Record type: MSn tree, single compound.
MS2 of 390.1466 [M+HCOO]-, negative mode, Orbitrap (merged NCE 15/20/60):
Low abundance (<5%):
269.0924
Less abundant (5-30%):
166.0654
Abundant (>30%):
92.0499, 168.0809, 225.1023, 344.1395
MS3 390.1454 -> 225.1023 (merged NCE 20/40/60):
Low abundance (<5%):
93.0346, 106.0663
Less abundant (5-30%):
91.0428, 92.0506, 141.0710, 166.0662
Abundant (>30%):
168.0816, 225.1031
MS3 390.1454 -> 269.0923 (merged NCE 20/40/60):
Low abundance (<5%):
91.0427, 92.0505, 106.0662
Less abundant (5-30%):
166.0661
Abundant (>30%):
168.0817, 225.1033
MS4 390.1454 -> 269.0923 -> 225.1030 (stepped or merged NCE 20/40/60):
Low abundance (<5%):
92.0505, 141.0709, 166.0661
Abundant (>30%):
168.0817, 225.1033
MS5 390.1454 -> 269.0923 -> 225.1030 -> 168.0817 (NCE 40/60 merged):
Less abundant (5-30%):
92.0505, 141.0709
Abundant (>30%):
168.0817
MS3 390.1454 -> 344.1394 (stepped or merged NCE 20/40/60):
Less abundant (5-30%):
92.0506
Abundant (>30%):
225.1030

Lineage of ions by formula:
C22H20N3O4- -(C8H7NO3)-> C14H13N2O-
C22H20N3O4- -(CH2O2)-> C21H18N3O2-
Question: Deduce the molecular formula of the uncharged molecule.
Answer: C21H19N3O2
Question: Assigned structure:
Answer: CN(C(=O)c1cccc(NC(=O)Nc2ccccc2)c1)c1ccccc1
